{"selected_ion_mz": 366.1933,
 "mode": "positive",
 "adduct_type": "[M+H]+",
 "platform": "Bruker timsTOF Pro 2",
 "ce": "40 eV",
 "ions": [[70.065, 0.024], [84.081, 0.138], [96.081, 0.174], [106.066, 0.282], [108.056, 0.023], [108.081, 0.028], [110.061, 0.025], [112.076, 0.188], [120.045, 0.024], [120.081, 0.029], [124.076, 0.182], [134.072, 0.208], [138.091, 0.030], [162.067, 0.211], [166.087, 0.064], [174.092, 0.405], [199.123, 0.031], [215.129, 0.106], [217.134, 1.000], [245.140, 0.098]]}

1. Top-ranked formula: C20H23N5O2
2. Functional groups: amide, tertiary amine, benzene ring, piperidine, pyrazole
3. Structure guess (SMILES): Cn1cc(-c2cc(CN3CCCC(C(=O)Nc4ccccc4)C3)on2)cn1
